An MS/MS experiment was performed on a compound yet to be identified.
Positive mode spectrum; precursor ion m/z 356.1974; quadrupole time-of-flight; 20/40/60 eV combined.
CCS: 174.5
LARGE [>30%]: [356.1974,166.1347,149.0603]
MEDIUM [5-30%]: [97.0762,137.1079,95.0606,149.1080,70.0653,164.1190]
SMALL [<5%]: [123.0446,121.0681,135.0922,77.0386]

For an [M+H]+ ion, the uncharged species has mass 356.1974 - 1.0073 = 355.1901 Da.
At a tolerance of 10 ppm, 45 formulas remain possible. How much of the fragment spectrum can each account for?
C20H25N3O3 +1.5 ppm, 98%
C17H26FN3O4 -1.7 ppm, 98%
C14H26N7O2P +4.4 ppm, 98%
Fragment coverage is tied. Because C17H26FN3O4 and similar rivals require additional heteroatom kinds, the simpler C20H25N3O3 is chosen (+1.5 ppm; RDBE 10).
Key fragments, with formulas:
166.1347 C9H16N3+, loss of C11H10O3
149.1080 C9H13N2+, loss of C11H13NO3
149.0603 C9H9O2+, loss of C11H17N3O
137.1079 C8H13N2+, loss of C12H13NO3
97.0762 C5H9N2+, loss of C15H17NO3
95.0606 C5H7N2+, loss of C15H19NO3
70.0653 C4H8N+, loss of C16H18N2O3
Suggested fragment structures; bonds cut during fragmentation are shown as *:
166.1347 *N1CCCC(c2cc(C)n[nH]2)C1
149.1080 *CCCC(C*)c1cc(C)n[nH]1
149.0603 *Cc1ccc2c(c1)OCCO2
97.0762 *C(*)c1cc(C)n[nH]1
Annotated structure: 3-(2,3-dihydro-1,4-benzodioxin-6-yl)-1-[3-(3-methyl-1H-pyrazol-5-yl)piperidin-1-yl]propan-1-one (C20H25N3O3), Cc1cc(C2CCCN(C(=O)CCc3ccc4c(c3)OCCO4)C2)[nH]n1
Stereochemistry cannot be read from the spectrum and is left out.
